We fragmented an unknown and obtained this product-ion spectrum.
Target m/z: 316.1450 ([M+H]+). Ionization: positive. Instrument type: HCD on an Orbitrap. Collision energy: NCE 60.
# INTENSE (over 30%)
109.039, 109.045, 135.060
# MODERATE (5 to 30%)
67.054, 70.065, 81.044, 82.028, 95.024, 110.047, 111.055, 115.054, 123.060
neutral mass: 315.1383
formula: C17H18FN3O2
smiles: COc1nccc(C(=O)N2CCCC2Cc2cccc(F)c2)n1
